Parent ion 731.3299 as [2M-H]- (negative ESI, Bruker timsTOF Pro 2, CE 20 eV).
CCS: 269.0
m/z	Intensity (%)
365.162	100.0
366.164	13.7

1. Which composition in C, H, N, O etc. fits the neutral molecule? C20H22N4O3
